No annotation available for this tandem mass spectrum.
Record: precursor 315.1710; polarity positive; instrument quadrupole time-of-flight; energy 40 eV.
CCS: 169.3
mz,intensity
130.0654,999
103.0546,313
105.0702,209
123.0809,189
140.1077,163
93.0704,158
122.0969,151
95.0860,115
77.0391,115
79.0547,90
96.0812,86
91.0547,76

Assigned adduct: [M+H]+. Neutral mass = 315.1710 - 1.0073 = 314.1637 Da.
Exam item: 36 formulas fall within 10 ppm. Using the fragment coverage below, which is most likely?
C11H22N8OS 0.0 ppm, 100%
C18H22N2O3 +2.2 ppm, 100%
C12H23N6O2P +5.5 ppm, 100%
C11H19FN8O2 +7.1 ppm, 100%
C13H20F2N6O -9.4 ppm, 100%
Tie-break: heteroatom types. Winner C18H22N2O3 (+2.2 ppm, RDBE 9); runner-up C11H22N8OS needs more element kinds.
MS2 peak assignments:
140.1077 C8H14NO+, loss of C10H9NO2
130.0654 C9H8N+, loss of C9H15NO3
123.0809 C8H11O+, loss of C10H12N2O2
105.0702 C8H9+, loss of C10H14N2O3
103.0546 C8H7+, loss of C10H16N2O3
Possible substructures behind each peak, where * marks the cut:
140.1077 *NC1CC(*)C12CCOCC2
130.0654 *Cc1ccccc1CC#N
123.0809 *C1CC(*)C12CCOCC2
105.0702 *Cc1ccccc1C*
Verdict: 2-[2-(cyanomethyl)phenyl]-N-[(1R,3R)-3-hydroxy-7-oxaspiro[3.5]nonan-1-yl]acetamide, formula C18H22N2O3, SMILES c1cccc(CC#N)c1CC(=O)NC1CC(O)C12CCOCC2.
A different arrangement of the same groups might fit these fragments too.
